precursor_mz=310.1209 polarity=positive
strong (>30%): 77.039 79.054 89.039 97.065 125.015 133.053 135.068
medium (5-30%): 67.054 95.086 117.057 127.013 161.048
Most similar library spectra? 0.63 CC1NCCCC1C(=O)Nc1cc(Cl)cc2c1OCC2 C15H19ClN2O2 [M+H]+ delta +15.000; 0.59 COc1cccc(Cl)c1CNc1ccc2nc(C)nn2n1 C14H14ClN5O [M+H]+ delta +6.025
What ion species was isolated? [M+H]+
Monoisotopic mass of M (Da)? 309.1132
Formula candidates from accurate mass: C16H20ClNO3 (+1.5 ppm), C14H19N3O3S (-3.5 ppm), C11H21Cl2N5O (+4.2 ppm), C10H18F2N5O2P (-9.7 ppm); 40 CHNOPSFCl formulas within 10 ppm
Deduce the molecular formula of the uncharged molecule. C16H20ClNO3
Hydrogen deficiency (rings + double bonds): 7
Molecular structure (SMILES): O1CCc2cc(Cl)cc(NC(=O)CCC3CCCOC3)c21
Molecule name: N-(5-chloro-2,3-dihydro-1-benzofuran-7-yl)-3-(oxan-3-yl)propanamide
Instrument: Bruker timsTOF Pro 2
Energy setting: 60 eV
CCS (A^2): 173.2
